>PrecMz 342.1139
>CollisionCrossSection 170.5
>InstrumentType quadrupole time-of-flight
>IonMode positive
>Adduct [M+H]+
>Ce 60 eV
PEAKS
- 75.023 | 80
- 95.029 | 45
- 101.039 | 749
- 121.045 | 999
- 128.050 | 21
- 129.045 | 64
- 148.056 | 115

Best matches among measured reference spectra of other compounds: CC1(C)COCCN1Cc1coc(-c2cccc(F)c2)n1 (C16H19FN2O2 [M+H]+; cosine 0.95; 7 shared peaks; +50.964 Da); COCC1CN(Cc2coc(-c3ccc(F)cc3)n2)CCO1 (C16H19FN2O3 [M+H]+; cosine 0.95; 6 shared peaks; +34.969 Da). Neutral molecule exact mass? 341.1063. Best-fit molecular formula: C19H16FNO4. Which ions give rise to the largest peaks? 148.056 C9H7FN+; 101.039 C8H5+; 95.029 C6H4F+; 75.023 C6H3+. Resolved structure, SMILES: O=C(O)CCc1ccc(OCc2coc(-c3cccc(F)c3)n2)cc1.
